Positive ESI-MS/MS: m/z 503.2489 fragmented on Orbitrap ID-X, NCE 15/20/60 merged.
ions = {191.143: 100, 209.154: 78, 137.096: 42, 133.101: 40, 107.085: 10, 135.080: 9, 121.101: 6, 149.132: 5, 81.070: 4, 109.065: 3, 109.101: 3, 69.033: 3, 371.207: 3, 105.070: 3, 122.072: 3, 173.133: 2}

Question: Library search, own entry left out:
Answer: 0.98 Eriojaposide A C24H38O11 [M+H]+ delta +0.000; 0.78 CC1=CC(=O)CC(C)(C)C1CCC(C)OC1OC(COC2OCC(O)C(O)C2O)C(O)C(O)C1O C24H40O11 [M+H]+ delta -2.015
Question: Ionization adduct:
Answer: [M+H]+
Question: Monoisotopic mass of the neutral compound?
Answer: 502.2414
Question: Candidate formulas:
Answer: C27H41Cl2FO3 (-0.1 ppm), C24H38O11 (+0.4 ppm), C21H30N10O5 (+3.1 ppm); 118 CHNOPSFCl formulas within 5 ppm
Question: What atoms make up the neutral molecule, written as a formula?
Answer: C24H38O11
Question: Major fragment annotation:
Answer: 209.154 C13H21O2+, 191.143 C13H19O+, 149.132 C11H17+, 137.096 C9H13O+, 135.080 C9H11O+, 133.101 C10H13+, 121.101 C9H13+, 107.085 C8H11+
Question: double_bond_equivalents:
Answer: 6
Question: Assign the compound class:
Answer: Lipids and lipid-like molecules > Fatty Acyls > Fatty acyl glycosides
Question: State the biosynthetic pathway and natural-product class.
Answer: Terpenoids; Apocarotenoids; Megastigmanes
Question: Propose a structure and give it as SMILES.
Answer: CC1=CC(=O)CC(C)(C)C1C=CC(C)OC1OC(CO)C(O)C(O)C1OC1OCC(O)(CO)C1O
Question: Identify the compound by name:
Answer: Salvionoside B
Question: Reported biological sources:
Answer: Trifolium alexandrinum
